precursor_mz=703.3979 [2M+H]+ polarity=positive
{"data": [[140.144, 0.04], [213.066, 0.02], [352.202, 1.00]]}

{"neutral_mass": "351.1947", "formula": "C21H25N3O2", "fragments": "352.202 C21H26N3O2+, 140.144 C9H18N+", "rdbe": "11", "smiles": "O=C(Cn1cncc(-c2ccccc2)c1=O)N1CCCC2CCCCC21", "instrument": "Bruker timsTOF Pro 2", "collision_energy": "40 eV", "ccs": "266.9"}
